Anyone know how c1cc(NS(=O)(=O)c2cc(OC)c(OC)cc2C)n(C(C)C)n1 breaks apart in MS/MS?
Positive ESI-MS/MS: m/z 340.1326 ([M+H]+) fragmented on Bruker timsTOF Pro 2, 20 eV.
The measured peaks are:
136.052 3
151.076 8 C9H11O2+
152.084 97
158.097 6
167.070 2
202.098 24
215.037 11 C9H11O4S+
232.108 4
234.124 35
298.086 100 C12H16N3O4S+
300.085 7
340.133 49 C15H22N3O4S+
CCS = 179.8
